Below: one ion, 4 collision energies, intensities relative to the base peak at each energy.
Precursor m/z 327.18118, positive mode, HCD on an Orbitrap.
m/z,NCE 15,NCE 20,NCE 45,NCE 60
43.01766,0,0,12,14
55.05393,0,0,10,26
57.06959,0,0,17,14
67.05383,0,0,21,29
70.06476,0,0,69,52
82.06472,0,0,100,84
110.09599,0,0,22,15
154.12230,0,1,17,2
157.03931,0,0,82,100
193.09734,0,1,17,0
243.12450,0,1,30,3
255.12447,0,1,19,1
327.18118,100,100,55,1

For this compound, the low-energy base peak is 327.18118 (C18H23N4O2+) and the high-energy base peak is 157.03931 (C9H5N2O+).
Question: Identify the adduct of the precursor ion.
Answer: [M+H]+
Question: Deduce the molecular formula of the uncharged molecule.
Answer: C18H22N4O2
Question: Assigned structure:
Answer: O=C(NC1CCN(C2CCOCC2)C1)c1ccc2nccnc2c1
